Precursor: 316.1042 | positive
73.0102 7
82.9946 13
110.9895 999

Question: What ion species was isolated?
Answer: [M+H]+
Question: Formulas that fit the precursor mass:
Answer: C10H18FNO9 (+1.2 ppm), C14H21NO3S2 (+2.0 ppm), C11H20ClF2N3OS (-4.6 ppm); 25 CHNOPSFCl formulas within 5 ppm
Question: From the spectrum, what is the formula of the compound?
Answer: C14H21NO3S2
Question: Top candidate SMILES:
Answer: CC(C)CS(=O)(=O)C1CCCN(C(=O)c2ccsc2)C1
Question: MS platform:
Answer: Orbitrap ID-X
Question: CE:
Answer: 60% (normalized)
